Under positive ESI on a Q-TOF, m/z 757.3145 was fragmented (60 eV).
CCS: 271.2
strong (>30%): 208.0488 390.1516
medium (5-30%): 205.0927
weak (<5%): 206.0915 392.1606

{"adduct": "[2M+Na]+", "neutral_mass": "367.1620", "formula": "C17H20F3N5O", "fragments": "390.1516 C17H20F3N5NaO+; 205.0927 C7H13F3N2Na+", "smiles": "CC(N1CCN(C(=O)Nc2ccn(-c3ccccc3)n2)CC1)C(F)(F)F"}
